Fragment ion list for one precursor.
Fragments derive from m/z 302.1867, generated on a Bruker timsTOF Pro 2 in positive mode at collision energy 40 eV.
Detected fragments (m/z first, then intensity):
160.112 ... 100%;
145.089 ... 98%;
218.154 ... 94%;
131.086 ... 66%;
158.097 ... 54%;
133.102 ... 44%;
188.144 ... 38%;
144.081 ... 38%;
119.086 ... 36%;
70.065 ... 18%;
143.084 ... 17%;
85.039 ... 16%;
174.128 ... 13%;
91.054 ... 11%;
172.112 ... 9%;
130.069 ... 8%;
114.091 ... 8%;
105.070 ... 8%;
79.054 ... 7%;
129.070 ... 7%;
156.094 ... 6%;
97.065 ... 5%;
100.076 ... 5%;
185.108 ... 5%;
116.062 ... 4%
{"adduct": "[M+H]+", "formula": "C17H23N3O2", "smiles": "Cc1ccc(C)c(C2CN(Cc3nnc(C)o3)C(C)CO2)c1", "name": "2-(2,5-dimethylphenyl)-5-methyl-4-[(5-methyl-1,3,4-oxadiazol-2-yl)methyl]morpholine"}
